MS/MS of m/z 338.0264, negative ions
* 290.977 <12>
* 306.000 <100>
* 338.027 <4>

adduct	[M-H]-
candidate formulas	C15H14ClNO4S (+1.4 ppm), C12H13Cl2F2N3O2 (-4.8 ppm), C8H11ClFN7O3S (+5.9 ppm), C13H7F2N3O6 (+10.0 ppm); 107 CHNOPSFCl formulas within 10 ppm
formula	C15H14ClNO4S
fragments	306.000 C14H9ClNO3S-; 290.977 C13H6ClNO3S-
groups	ester, amide, methoxy, thioether, benzene ring, furan, aryl chloride
smiles	o1ccc(C(=O)Nc2ccc(SC)c(Cl)c2)c1CC(=O)OC
instrument	Bruker timsTOF Pro 2
collision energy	20 eV
ccs	177.8
